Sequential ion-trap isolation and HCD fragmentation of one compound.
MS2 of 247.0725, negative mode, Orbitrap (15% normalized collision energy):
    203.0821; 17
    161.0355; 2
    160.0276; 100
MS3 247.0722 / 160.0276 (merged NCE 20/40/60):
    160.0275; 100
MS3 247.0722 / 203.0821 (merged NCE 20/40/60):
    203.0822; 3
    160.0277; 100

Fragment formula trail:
C12H11N2O4-, minus C4H7O2 gives C8H4N2O2-
C12H11N2O4-, minus CO2 gives C11H11N2O2-
- Which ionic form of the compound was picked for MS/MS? [M-H]-
- Determine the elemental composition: C12H12N2O4
- Annotation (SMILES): CC(C)C(C(=O)O)N1C(=O)c2ccncc2C1=O
